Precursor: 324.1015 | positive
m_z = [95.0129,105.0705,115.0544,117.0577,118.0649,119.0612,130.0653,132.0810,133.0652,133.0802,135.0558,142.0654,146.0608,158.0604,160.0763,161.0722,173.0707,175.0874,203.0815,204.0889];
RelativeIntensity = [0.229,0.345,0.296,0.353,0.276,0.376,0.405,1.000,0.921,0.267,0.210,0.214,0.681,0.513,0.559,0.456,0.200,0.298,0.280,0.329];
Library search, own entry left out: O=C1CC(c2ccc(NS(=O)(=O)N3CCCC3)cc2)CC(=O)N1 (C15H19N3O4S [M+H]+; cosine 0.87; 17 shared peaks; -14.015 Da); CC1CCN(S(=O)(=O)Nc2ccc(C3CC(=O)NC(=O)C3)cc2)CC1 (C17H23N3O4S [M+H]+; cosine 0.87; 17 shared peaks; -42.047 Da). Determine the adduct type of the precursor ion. [M+H]+. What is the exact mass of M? 323.0940. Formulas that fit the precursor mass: C14H17N3O4S (+0.8 ppm), C11H15F6NO3 (-4.3 ppm), C14H17F4NOS (-7.7 ppm), C7H17F3N5O4P (-8.7 ppm); 64 CHNOPSFCl formulas within 10 ppm. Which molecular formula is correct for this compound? C14H17N3O4S. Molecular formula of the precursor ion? C14H18N3O4S+. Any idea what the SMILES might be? O=C1CC(c2ccc(NS(=O)(=O)N3CCC3)cc2)CC(=O)N1. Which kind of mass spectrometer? Bruker timsTOF Pro 2. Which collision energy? 40 eV. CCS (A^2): 166.5.
